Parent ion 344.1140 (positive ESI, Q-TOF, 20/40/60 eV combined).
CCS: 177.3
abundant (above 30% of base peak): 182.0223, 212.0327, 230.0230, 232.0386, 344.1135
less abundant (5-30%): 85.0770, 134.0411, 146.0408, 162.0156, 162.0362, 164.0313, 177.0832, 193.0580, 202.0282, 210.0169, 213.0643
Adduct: [M+H]+
Write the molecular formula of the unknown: C14H13F4N5O
Moieties: amide; secondary amine; benzene ring; piperazine; trifluoromethyl; aryl fluoride
Predicted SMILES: O=C(c1nnn(-c2ccccc2F)c1C(F)(F)F)N1CCNCC1
